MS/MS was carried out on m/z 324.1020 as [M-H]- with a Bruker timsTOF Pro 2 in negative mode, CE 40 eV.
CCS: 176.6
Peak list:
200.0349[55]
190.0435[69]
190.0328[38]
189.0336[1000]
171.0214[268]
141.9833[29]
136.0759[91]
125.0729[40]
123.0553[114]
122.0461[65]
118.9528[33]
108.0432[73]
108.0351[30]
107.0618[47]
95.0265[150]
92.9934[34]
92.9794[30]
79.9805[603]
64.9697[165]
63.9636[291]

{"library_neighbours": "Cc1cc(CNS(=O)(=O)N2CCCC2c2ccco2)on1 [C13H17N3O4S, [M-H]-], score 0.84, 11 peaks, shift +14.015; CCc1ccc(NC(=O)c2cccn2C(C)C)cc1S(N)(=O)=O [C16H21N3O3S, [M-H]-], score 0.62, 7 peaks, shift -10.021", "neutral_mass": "325.1096", "candidate_formulas": "C14H19N3O4S (-1.1 ppm), C9H19F4N3O3S (+2.9 ppm), C17H18F3NS (-5.9 ppm), C10H21ClN5O3P (+6.8 ppm), C15H17F2N3OS (+10.0 ppm); 57 CHNOPSFCl formulas within 10 ppm", "formula": "C14H19N3O4S", "name": "N-[(3-ethyl-1,2-oxazol-5-yl)methyl]-2-(furan-2-yl)pyrrolidine-1-sulfonamide", "smiles": "CCc1cc(CNS(=O)(=O)N2CCCC2c2ccco2)on1"}
